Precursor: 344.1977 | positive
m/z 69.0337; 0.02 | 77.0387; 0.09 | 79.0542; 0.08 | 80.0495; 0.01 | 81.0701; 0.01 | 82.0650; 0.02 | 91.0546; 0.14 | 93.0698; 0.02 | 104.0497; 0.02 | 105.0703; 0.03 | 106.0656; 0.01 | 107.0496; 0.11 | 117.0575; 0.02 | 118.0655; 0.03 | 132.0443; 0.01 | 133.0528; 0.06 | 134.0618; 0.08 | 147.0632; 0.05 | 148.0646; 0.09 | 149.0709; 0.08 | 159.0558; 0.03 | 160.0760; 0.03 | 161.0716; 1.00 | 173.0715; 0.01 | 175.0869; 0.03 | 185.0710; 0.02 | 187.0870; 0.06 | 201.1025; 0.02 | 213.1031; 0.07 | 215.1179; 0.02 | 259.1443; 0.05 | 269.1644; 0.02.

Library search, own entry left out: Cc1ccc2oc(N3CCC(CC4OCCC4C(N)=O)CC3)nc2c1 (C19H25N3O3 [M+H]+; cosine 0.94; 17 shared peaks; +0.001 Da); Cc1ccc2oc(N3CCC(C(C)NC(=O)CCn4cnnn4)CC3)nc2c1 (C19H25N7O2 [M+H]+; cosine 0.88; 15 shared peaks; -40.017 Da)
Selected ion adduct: [M+H]+
Molecular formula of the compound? C19H25N3O3
Parent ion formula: C19H26N3O3+
Annotate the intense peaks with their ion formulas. 161.0716 C9H9N2O+, 148.0646 C8H8N2O+, 107.0496 C7H7O+, 91.0546 C7H7+, 77.0387 C6H5+
SMILES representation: Cc1cccc2nc(N3CCC(CC4OCCC4C(N)=O)CC3)oc12
Instrument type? Bruker timsTOF Pro 2
Collision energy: 60 eV
Collision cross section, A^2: 179.1
